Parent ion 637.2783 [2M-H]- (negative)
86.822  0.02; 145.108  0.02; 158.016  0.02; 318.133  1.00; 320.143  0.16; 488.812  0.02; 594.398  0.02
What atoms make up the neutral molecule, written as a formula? C17H21NO5. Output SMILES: C1OCCN(C(=O)c2cccc(OC3CCCC3)c2)C1C(=O)O. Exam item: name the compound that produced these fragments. 4-[3-(cyclopentyloxy)benzoyl]morpholine-3-carboxylic acid. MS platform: Bruker timsTOF Pro 2. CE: 20 eV. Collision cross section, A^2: 286.1.
